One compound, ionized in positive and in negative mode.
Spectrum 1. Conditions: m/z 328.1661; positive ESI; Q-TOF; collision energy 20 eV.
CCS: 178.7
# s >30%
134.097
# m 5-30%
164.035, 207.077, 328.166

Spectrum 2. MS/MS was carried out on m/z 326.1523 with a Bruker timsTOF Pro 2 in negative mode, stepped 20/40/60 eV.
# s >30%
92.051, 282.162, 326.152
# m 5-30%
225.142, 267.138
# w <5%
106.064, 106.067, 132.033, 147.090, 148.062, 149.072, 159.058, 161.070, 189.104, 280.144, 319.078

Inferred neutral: 327.1588 from 328.1661 as [M+H]+; 327.1596 from 326.1523 as [M-H]-
Question: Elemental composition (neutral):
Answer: C18H21N3O3
Question: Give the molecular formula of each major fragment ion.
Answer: from the [M+H]+ precursor, 207.077 C10H11N2O3+, 164.035 C8H6NO3+, 134.097 C9H12N+
Question: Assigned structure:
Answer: c1(CN(C)C(=O)c2cc(C(=O)O)cnc2C)ccccc1N(C)C
